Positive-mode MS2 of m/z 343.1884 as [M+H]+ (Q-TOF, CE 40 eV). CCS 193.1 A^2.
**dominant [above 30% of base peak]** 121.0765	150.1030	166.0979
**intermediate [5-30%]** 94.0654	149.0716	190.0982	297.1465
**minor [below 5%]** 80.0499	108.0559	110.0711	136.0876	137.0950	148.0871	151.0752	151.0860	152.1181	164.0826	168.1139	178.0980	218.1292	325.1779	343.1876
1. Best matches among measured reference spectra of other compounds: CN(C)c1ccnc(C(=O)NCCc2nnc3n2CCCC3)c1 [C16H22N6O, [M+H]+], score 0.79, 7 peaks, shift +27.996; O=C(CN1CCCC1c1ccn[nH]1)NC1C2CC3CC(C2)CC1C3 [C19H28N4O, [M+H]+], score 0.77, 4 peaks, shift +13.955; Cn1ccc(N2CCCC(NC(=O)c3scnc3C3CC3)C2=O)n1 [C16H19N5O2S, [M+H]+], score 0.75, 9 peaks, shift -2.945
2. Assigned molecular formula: C17H22N6O2
3. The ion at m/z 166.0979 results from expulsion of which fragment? C9H11N3O
4. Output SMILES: n1(C)nccc1N1CCCC(NC(=O)c2ccnc(N(C)C)c2)C1=O
5. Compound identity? 2-(dimethylamino)-N-[1-(1-methyl-1H-pyrazol-5-yl)-2-oxopiperidin-3-yl]pyridine-4-carboxamide
